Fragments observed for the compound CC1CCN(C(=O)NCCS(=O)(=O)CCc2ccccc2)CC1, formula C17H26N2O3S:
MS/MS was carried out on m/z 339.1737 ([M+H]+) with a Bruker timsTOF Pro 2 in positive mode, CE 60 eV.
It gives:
77.0394; 7 (C6H5+) / 79.0535; 4 (C6H7+)
81.0699; 5 (C6H9+) / 82.0662; 6 (C5H8N+)
83.0499; 3 (C5H7O+) / 83.0858; 100 (C6H11+)
84.0443; 5 (C4H6NO+) / 84.0809; 49 (C5H10N+)
96.0832; 3 (C6H10N+) / 97.0649; 20 (C6H9O+)
98.0969; 15 (C6H12N+) / 100.1124; 71 (C6H14N+)
105.0701; 23 (C8H9+) / 126.0921; 51 (C7H12NO+)
169.1352; 2 (C9H17N2O+)
Ion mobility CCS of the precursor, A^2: 180.8
